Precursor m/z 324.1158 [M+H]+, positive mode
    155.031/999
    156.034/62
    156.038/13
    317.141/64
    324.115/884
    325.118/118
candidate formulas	C15H15F2N3O3 (+1.2 ppm), C18H17N3OS (-2.2 ppm), C21H13N3O (+8.2 ppm); 56 CHNOPSFCl formulas within 10 ppm
formula	C15H15F2N3O3
fragments	155.031 C8H5F2O+
smiles	Cc1ccc(F)c(C(=O)N2CCC(c3n[nH]c(=O)o3)CC2)c1F
instrument	Bruker timsTOF Pro 2
collision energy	20 eV
ccs	172.9
